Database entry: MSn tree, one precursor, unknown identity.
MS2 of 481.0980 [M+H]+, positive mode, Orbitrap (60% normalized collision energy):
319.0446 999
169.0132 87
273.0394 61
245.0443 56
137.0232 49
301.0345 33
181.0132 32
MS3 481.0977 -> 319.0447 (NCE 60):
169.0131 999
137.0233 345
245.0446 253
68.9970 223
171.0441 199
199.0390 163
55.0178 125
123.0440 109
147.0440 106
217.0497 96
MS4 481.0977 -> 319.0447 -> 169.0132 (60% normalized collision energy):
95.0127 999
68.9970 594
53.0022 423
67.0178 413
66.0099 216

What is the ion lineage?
C21H21O13+ -(C6H10O5)-> C15H11O8+
Predicted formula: C21H20O13
Metabolite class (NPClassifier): Shikimates and Phenylpropanoids; Flavonoids
Identified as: Gossypin
What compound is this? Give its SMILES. O=c1c(O)c(-c2ccc(O)c(O)c2)oc2c(OC3OC(CO)C(O)C(O)C3O)c(O)cc(O)c12
